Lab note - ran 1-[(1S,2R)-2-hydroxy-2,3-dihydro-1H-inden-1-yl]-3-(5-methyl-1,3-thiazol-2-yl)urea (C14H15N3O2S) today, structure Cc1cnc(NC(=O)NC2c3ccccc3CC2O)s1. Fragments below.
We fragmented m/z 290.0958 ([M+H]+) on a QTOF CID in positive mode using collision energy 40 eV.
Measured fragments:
BEGIN PEAKS
moz: 73.0100; ab: 17
moz: 77.0386; ab: 3; id: C6H5+
moz: 79.0540; ab: 4; id: C6H7+
moz: 88.0209; ab: 8
moz: 91.0541; ab: 5; id: C7H7+
moz: 103.0548; ab: 4; id: C8H7+
moz: 105.0697; ab: 22; id: C8H9+
moz: 114.0011; ab: 3
moz: 115.0327; ab: 100; id: C4H7N2S+
moz: 133.0653; ab: 71; id: C9H9O+
moz: 141.0121; ab: 83; id: C5H5N2OS+
END PEAKS
